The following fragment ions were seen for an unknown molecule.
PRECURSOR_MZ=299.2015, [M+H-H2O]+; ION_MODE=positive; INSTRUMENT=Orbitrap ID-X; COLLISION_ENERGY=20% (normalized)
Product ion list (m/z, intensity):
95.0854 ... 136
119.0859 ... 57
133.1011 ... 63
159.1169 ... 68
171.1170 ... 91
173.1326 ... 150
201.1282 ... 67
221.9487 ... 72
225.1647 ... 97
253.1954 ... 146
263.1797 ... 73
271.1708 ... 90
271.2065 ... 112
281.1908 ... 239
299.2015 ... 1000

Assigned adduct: [M+H-H2O]+. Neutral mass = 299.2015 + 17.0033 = 316.2048 Da.
Only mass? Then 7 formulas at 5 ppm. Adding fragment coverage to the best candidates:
C17H29FO4 -0.6 ppm, 48%
C20H28O3 +3.0 ppm, 90%
C10H26F2N6O3 +4.2 ppm, 73%
Fragment-based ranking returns C20H28O3; error = +3.0 ppm, RDBE = 7.
The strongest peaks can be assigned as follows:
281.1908 C20H25O+, loss of water (H2O)
271.2065 C19H27O+, loss of carbon monoxide (CO)
271.1708 C18H23O2+, loss of ethylene (C2H4)
263.1797 C20H23+, loss of two waters (H4O2)
253.1954 C19H25+, loss of CH2O2
225.1647 C17H21+, loss of C3H6O2 (methyl acetate or propionic acid)
Which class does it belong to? Organic oxygen compounds > Organooxygen compounds > Alcohols and polyols
Identify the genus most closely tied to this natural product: Phoma
Structure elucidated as C=C1C2=CC(O)C(C)C1(C)CCC(C)=CCCC1(C)OC1C2=O; its formula is C20H28O3.
